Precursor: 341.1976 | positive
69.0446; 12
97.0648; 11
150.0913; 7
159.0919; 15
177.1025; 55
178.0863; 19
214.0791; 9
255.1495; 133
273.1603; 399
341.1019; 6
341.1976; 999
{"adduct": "[M+H]+", "formula": "C19H24N4O2", "groups": "amide, alcohol, pyridine, imidazole", "smiles": "O=C(NC1CC(Cn2ccnc2)CC1O)c1cc2c(cn1)CCCC2", "instrument": "Orbitrap ID-X", "collision_energy": "20% (normalized)"}
